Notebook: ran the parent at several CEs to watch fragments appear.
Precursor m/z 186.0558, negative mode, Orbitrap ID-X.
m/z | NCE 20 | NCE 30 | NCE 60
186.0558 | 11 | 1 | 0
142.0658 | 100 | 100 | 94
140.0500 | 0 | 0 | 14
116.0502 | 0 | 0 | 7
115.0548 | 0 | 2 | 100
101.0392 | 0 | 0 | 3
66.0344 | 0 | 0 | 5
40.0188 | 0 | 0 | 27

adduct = [M-H]-
formula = C11H9NO2
smiles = O=C(O)c1ccc(-c2ccccc2)[nH]1
